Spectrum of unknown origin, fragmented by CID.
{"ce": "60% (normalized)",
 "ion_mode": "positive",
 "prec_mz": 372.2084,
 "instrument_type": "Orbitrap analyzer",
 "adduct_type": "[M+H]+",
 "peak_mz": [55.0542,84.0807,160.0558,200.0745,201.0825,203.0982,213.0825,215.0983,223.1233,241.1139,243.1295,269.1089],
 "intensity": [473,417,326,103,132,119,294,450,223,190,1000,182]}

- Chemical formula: C21H26FN3O2
- SMILES: COCc1cc(N2CCCC(C(=O)NCC3CC3)C2)c2cc(F)ccc2n1
